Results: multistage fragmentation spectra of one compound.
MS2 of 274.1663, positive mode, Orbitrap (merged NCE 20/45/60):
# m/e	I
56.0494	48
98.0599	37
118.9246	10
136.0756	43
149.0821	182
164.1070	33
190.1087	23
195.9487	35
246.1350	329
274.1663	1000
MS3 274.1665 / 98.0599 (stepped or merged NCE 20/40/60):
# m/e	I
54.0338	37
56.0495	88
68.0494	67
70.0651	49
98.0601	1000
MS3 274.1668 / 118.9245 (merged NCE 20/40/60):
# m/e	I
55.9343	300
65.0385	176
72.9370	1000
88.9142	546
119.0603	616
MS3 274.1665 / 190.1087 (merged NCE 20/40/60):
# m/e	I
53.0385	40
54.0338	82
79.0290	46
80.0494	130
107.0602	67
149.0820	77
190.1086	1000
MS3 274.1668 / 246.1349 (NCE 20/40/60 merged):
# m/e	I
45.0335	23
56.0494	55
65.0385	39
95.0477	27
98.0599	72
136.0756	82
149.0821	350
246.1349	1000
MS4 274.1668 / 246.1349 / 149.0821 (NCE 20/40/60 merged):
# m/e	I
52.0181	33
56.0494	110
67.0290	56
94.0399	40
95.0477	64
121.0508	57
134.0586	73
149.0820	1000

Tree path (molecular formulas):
C14H20N5O+, minus C9H12N4 gives C5H8NO+
C14H20N5O+, minus C5H8O gives C9H12N5+
C14H20N5O+, minus C2H4 gives C12H16N5O+, minus C5H7NO gives C7H9N4+
Q: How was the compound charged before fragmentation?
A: [M+H]+
Q: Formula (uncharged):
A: C14H19N5O
Q: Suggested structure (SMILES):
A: CCc1nnc2ccc(N3CCOC4(CCC4)C3)nn12
